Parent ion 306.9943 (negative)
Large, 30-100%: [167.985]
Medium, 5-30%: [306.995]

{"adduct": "[M-H]-", "neutral_mass": "308.0013", "candidate_formulas": "C9H7F3N4OS2 (+0.8 ppm), C13H7Cl2FN4 (-5.2 ppm), C7H7ClFN6O3P (+8.4 ppm), C11H10F2O4S2 (+8.8 ppm); 85 CHNOPSFCl formulas within 10 ppm", "formula": "C9H7F3N4OS2", "groups": "urea; thiophene; trifluoromethyl", "smiles": "O=C(NCc1cccs1)Nc1nnc(C(F)(F)F)s1", "name": "1-[(thiophen-2-yl)methyl]-3-[5-(trifluoromethyl)-1,3,4-thiadiazol-2-yl]urea", "instrument": "Bruker timsTOF Pro 2", "collision_energy": "20 eV", "ccs": "161.5"}
